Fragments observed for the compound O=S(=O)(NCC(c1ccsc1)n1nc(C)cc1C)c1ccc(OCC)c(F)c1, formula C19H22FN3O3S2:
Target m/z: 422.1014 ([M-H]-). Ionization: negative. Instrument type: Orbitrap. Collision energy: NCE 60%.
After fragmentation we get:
m/z,abundance,ion
218.0282,8,
203.0173,5,
201.9973,3,
191.0638,12,
188.9892,15,
176.0405,3,C9H8N2S-
173.9783,7,
157.0763,7,
126.0115,3,
125.0274,25,
111.0244,7,
107.0607,3,
95.0608,100,
94.0529,2,
82.9954,24,C4H3S-
77.9649,2,NO2S-
